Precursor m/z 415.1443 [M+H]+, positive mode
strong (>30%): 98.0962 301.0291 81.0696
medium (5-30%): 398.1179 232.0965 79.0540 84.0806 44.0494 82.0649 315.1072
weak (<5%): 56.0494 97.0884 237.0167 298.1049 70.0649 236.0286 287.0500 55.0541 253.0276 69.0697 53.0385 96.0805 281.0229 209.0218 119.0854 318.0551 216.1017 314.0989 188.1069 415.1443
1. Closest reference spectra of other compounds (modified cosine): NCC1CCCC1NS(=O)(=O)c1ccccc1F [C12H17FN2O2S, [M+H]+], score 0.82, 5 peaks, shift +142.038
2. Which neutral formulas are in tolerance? C17H20F6N2O3 (-1.9 ppm), C12H18F4N8O4 (-4.1 ppm), C16H28Cl2F4O3 (+4.5 ppm); 92 CHNOPSFCl formulas within 5 ppm
3. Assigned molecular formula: C17H20F6N2O3
4. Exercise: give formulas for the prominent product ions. 398.1179 C17H18F6NO3+, 301.0291 C11H7F6O3+, 232.0965 C13H14NO3+, 98.0962 C6H12N+, 81.0696 C6H9+
5. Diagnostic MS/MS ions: 84.0806 = tetrahydropyridinium (piperidine type)
6. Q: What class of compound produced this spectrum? Benzene and substituted derivatives / Benzoic acids and derivatives
7. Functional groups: amide; secondary amine; benzene ring; piperidine; trifluoromethyl
8. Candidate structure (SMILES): O=C(NCC1CCCCN1)c1cc(OCC(F)(F)F)ccc1OCC(F)(F)F
9. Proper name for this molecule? flecainide
10. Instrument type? Orbitrap ID-X
11. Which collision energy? 45% (normalized)
